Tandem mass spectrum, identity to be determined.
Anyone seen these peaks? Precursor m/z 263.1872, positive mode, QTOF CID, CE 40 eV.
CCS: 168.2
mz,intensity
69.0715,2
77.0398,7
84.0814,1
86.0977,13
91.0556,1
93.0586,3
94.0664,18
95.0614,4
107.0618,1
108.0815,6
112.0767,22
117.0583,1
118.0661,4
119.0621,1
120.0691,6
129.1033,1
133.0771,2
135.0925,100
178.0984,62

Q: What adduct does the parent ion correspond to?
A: [M+H]+
Q: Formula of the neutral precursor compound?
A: C14H22N4O
Q: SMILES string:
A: Cc1n[nH]c2c1CC(NC(=O)N1CCCCC1)CC2
